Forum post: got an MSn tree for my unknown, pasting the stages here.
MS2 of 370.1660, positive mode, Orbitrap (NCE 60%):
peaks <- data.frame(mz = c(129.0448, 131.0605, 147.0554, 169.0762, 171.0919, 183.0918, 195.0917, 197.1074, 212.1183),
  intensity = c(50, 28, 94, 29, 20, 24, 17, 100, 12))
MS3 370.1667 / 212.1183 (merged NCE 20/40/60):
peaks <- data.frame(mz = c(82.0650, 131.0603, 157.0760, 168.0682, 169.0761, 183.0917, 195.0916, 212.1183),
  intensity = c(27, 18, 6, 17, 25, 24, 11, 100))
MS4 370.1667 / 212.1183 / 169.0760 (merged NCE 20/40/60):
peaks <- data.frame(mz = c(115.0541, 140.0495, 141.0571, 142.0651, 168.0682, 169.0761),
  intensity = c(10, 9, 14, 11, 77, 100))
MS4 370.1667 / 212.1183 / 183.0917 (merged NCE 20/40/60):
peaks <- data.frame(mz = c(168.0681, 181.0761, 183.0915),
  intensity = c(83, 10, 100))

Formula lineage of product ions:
C22H20N5O+, minus C9H6N2O gives C13H14N3+, minus C2H5N gives C11H9N2+
C22H20N5O+, minus C9H6N2O gives C13H14N3+, minus CH3N gives C12H11N2+
Precursor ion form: [M+H]+
Elemental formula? C22H19N5O
Candidate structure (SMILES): O=C(c1cnc2ccccc2n1)N1CCC(c2ccc3cccnc3n2)CC1
